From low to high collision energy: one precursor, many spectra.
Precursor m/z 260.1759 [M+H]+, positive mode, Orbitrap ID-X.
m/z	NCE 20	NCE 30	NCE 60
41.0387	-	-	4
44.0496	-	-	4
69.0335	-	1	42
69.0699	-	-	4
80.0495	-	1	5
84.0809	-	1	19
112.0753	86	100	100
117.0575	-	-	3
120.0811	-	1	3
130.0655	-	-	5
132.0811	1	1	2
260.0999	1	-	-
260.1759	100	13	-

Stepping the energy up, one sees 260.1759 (C15H22N3O+) lose its lead to 112.0753 (C6H10NO+).
{"fragments": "112.0753 C6H10NO+, 84.0809 C5H10N+, 69.0335 C4H5O+", "formula": "C15H21N3O", "smiles": "O=C1CCCN1CCN1CCCC1c1cccnc1"}
